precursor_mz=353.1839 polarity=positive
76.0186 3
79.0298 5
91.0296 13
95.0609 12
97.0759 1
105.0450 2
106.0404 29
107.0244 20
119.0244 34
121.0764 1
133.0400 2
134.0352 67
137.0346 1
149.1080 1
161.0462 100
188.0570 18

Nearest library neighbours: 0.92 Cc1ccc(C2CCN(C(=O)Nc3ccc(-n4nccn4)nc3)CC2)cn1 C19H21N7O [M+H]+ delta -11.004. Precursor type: [M+H]+. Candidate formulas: C17H20N8O (+1.7 ppm), C16H33ClN2S2 (-2.1 ppm), C15H28O9 (+9.3 ppm); 46 CHNOPSFCl formulas within 10 ppm. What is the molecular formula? C17H20N8O. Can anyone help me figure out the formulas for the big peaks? 188.0570 C8H6N5O+; 134.0352 C6H4N3O+; 119.0244 C6H3N2O+; 106.0404 C5H4N3+; 91.0296 C5H3N2+. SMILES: c1(-n2nccn2)ccc(NC(=O)N2CCC(Cc3cnn(C)c3)C2)cn1. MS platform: Bruker timsTOF Pro 2. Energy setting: 60 eV. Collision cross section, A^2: 186.1.
